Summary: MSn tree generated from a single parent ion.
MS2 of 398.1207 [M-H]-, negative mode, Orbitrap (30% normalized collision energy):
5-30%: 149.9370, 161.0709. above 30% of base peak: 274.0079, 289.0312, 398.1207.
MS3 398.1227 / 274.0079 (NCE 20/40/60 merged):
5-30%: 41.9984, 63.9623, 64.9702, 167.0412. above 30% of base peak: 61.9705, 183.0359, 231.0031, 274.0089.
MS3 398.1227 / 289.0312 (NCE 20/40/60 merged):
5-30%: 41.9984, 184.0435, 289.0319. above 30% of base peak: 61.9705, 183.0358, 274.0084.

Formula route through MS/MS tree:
C17H24N3O4S2-, minus C7H11N gives C10H13N2O4S2-
Q: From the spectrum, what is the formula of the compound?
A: C17H25N3O4S2
Q: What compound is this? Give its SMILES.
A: CCNS(=O)(=O)c1ccc(C(=O)N=S2(=O)CCCC3(CCCN3)C2)cc1
